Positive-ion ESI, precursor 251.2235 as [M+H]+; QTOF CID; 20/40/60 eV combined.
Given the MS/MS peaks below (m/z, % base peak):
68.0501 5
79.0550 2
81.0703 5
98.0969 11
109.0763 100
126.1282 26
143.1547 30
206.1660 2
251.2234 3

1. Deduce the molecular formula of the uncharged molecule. C14H26N4
2. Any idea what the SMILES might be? [nH]1nc(C)c(CNCC2(N(C)C)CCCC2)c1C
